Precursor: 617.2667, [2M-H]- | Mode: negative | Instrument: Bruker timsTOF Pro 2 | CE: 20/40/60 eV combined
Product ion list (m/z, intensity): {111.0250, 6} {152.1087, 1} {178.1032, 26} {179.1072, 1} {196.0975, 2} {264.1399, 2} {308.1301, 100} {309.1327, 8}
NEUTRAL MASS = 309.1376
PRECURSOR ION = C32H39F2N2O8-
FRAGMENTS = 308.1301 C16H19FNO4-, 178.1032 C11H13FN-, 111.0250 C6H4FO-
FORMULA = C16H20FNO4
RDBE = 7
GROUPS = carboxylic acid; amide; benzene ring; piperidine; aryl fluoride
SMILES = CC(C)(Oc1ccc(F)cc1)C(=O)N1CCCC(C(=O)O)C1
